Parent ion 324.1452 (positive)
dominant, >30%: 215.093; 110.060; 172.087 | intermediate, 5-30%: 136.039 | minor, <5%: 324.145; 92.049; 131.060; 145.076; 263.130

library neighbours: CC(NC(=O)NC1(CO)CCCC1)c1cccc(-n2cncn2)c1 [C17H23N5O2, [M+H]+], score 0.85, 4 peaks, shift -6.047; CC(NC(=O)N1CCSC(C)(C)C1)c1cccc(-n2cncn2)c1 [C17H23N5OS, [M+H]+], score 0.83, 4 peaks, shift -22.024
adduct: [M+H]+
formula: C17H17N5O2
smiles: Cn1cc(-c2ncccc2CNC(=O)OCc2ccccn2)cn1
instrument: Orbitrap ID-X
collision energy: NCE 30
